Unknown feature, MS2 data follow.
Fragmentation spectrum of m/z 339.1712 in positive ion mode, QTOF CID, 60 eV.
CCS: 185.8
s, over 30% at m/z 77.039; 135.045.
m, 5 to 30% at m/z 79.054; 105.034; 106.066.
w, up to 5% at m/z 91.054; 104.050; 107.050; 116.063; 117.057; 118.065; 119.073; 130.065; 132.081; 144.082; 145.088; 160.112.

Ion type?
[M+H]+
Formula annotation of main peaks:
135.045 C8H7O2+; 105.034 C7H5O+; 77.039 C6H5+
Proposed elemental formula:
C20H22N2O3
Proposed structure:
O=C(CN(CC1CC1)c1ccccc1)NCc1ccc2c(c1)OCO2
